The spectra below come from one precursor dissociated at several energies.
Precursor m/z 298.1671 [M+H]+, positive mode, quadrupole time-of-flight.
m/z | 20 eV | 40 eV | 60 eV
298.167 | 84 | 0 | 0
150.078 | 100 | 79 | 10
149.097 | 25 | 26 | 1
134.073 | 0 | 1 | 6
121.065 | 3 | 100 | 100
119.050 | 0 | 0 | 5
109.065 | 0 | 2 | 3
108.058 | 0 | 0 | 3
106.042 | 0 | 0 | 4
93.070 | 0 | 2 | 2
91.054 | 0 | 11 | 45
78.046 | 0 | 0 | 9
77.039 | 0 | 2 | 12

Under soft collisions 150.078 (C6H8N5+) leads; under hard collisions 121.065 (C8H9O+) leads.
1. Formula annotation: C16H19N5O
2. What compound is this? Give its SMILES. CCC(Nc1ccc2nnc(C)n2n1)c1ccc(OC)cc1
